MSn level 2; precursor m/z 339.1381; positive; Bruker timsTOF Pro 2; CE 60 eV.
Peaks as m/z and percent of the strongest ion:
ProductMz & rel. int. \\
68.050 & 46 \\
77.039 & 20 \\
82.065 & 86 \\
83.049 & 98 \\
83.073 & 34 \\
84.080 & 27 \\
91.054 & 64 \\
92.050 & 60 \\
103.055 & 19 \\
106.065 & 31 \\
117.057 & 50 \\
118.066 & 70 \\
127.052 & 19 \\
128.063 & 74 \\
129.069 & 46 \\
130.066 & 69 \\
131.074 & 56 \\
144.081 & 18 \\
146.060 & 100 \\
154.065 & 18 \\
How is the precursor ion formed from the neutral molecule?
[M+H]+
Which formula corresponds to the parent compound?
C16H22N2O4S
Enter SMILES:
O=C(Nc1cccc(S(=O)(=O)N2CCCC(O)C2)c1)C1CCC1
